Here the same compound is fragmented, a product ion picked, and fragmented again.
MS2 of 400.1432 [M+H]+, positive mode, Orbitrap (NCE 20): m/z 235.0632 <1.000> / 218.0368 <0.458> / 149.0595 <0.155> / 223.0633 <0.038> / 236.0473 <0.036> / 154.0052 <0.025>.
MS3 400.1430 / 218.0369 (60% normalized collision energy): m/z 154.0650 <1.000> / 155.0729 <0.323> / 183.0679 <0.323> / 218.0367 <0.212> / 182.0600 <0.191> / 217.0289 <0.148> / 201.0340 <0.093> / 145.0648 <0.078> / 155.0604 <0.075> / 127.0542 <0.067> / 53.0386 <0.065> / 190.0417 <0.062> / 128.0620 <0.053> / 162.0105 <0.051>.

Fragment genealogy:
C21H23ClN3O3+, minus C9H14N2O2 gives C12H9ClNO+
FORMULA: C21H22ClN3O3
NAME: 8'-CHLORO-1-(4-ETHOXYBENZOYL)-3',4'-DIHYDRO-1'H-SPIRO[PIPERIDINE-4,2'-QUINAZOLIN]-4'-ONE
SMILES: C(C)Oc1ccc(C(=O)N2CCC3(CC2)NC(=O)c2cccc(Cl)c2N3)cc1
